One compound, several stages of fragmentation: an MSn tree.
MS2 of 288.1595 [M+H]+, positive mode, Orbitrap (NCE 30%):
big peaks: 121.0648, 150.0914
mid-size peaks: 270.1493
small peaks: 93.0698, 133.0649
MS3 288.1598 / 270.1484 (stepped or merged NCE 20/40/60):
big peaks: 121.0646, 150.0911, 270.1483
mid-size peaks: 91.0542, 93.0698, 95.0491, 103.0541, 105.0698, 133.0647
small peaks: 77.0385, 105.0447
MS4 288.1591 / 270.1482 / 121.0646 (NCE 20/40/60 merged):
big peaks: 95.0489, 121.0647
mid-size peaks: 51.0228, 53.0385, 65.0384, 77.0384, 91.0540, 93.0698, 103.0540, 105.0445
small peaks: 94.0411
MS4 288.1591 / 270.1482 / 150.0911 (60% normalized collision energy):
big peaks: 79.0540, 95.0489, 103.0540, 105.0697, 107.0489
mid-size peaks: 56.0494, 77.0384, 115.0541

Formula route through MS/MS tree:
C17H22NO3+, minus H2O gives C17H20NO2+, minus C9H11NO gives C8H9O+
C17H22NO3+, minus H2O gives C17H20NO2+, minus C8H8O gives C9H12NO+
{"formula": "C17H21NO3", "class": "Phenethylamines", "smiles": "CC(NCCc1ccc(O)cc1)C(O)c1ccc(O)cc1", "name": "ritodrine"}
